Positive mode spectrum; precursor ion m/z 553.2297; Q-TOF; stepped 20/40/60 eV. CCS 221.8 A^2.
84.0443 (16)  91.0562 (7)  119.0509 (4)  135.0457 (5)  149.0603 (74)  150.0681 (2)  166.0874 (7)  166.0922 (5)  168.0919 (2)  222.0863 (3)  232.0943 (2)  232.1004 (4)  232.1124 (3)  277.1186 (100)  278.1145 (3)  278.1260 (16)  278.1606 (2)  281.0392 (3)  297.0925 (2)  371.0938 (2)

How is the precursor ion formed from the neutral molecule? [2M+H]+. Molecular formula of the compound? C14H16N2O4. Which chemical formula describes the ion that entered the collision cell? C28H33N4O8+. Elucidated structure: O=C1CCC(C(=O)NCCc2ccc3c(c2)OCO3)N1.
